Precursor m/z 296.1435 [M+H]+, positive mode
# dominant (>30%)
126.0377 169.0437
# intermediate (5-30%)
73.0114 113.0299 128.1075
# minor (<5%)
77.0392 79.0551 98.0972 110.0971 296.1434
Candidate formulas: C11H22FN3O3S (-1.2 ppm), C14H21N3O2S (+2.6 ppm), C12H26NO3PS (-3.0 ppm), C13H26ClNO2S (-3.6 ppm), C11H20ClF2N5 (-4.4 ppm); 22 CHNOPSFCl formulas within 10 ppm
Molecular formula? C14H21N3O2S
Structure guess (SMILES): Cc1csc(CCNC(=O)N2CCC3(CCO3)CC2)n1
Instrument: Bruker timsTOF Pro 2
Energy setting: 20/40/60 eV combined
Collision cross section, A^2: 171.2
